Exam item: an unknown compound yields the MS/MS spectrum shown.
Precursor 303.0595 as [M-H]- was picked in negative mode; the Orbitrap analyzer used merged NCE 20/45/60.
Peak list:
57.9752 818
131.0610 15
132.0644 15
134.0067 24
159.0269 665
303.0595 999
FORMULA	C18H12N2OS
SMILES	c1cccc2c(=O)n(-c3cccc4ccccc34)c(S)nc12
